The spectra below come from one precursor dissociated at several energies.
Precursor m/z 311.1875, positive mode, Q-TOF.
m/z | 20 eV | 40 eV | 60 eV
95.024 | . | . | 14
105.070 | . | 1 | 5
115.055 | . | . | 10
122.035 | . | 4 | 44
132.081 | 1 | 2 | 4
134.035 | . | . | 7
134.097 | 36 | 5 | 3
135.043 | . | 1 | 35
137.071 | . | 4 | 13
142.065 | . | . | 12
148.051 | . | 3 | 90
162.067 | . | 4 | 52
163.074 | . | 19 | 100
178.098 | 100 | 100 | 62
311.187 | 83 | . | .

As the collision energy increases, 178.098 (C9H12N3O+) gives way to 163.074 (C8H9N3O+) as the dominant ion.
Q: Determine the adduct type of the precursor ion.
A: [M+H]+
Q: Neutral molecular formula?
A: C18H22N4O
Q: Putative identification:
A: N-(2-tert-butylpyrimidin-5-yl)-1,2,3,4-tetrahydroisoquinoline-2-carboxamide
Q: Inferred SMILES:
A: c1cccc2c1CN(C(=O)Nc1cnc(C(C)(C)C)nc1)CC2
